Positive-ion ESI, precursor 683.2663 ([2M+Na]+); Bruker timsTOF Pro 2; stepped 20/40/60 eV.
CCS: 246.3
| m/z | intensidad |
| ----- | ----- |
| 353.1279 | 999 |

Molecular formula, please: C18H19FN2O3.
